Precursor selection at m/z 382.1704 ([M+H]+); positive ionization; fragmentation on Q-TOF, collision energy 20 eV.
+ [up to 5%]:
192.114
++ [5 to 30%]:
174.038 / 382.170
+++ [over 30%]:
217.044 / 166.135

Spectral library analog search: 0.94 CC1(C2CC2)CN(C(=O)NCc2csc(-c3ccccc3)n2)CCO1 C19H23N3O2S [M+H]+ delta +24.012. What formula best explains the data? C20H23N5OS. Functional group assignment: urea, benzene ring, piperidine, pyrazole, thiazole. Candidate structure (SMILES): Cn1nccc1C1CCN(C(=O)NCc2csc(-c3ccccc3)n2)CC1.
